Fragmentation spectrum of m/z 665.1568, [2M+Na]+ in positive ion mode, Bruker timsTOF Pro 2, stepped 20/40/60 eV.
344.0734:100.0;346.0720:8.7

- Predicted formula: C16H16FNO3S
